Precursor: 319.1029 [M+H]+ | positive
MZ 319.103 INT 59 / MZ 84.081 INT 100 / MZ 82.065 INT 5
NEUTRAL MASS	318.0947
FORMULA	C14H17ClF2N2O2
FRAGMENTS	84.081 C5H10N+; 82.065 C5H8N+
RDBE	6
SMILES	CN1CCCC1C(=O)NCc1cc(Cl)ccc1OC(F)F
INSTRUMENT	Bruker timsTOF Pro 2
COLLISION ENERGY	stepped 20/40/60 eV
CCS	171.8
